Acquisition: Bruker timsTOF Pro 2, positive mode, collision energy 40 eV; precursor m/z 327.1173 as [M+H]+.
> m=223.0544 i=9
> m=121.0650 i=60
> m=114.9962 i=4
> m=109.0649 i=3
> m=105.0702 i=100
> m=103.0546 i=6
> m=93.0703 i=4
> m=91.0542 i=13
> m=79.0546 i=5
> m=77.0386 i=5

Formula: C18H18N2O2S
Fragments: 121.0650 C8H9O+, 105.0702 C8H9+, 91.0542 C7H7+
Groups: methoxy; thioether; benzene ring
Smiles: O(C)c1ccccc1Cc1nnc(SC(C)c2ccccc2)o1
Name: 2-[(2-methoxyphenyl)methyl]-5-[(1-phenylethyl)sulfanyl]-1,3,4-oxadiazole
